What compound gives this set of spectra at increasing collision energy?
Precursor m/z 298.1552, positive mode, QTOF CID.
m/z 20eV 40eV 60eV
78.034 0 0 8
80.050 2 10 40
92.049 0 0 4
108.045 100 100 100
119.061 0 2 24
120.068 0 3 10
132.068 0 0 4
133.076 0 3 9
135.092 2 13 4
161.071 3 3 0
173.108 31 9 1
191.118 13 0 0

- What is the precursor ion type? [M+H]+
- Note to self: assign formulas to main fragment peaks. 191.118 C11H15N2O+, 173.108 C11H13N2+, 135.092 C8H11N2+, 120.068 C7H8N2+, 119.061 C7H7N2+, 108.045 C6H6NO+, 80.050 C5H6N+
- Determine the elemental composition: C17H19N3O2
- Proposed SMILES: Cc1cc[nH]c1C(=O)N1CC(C)C(=O)N(C)c2ccccc21
